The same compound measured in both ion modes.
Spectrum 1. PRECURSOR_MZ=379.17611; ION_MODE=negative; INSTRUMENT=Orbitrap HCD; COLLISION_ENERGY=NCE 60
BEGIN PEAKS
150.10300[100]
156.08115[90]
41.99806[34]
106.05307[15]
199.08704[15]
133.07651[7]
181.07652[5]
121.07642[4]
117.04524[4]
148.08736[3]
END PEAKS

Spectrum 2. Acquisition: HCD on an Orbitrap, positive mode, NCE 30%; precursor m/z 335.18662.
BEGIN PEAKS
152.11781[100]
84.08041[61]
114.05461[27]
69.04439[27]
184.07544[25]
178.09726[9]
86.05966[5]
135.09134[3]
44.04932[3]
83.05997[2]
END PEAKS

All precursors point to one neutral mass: 334.1779 from 379.17611 as [M+HCOO]-, 334.1793 from 335.18662 as [M+H]+.
Formula	C20H22N4O
Fragments	from the [M+H]+ precursor, 184.07544 C12H10NO+; 178.09726 C9H12N3O+; 152.11781 C8H14N3+; 84.08041 C5H10N+; 69.04439 C3H5N2+
Smiles	O=C(c1ccc(Cc2ccccc2)[nH]1)N1CCCCC1c1ncc[nH]1
